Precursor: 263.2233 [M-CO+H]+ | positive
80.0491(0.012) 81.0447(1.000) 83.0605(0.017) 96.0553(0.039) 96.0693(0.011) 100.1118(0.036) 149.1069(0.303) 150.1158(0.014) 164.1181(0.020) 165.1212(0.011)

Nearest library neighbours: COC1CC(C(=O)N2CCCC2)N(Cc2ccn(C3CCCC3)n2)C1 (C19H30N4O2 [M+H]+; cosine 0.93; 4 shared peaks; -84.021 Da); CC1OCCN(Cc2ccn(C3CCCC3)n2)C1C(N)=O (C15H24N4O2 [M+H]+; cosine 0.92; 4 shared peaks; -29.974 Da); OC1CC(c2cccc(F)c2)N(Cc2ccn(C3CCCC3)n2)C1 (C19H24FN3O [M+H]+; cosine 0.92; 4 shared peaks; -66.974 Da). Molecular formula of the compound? C16H26N4O. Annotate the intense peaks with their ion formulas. 149.1069 C9H13N2+; 100.1118 C6H14N+; 96.0553 C4H6N3+; 81.0447 C4H5N2+. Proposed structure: CC(C)C1C(=O)NCCN1Cc1ccn(C2CCCC2)n1. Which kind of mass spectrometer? Bruker timsTOF Pro 2. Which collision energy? 40 eV. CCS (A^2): 164.5.
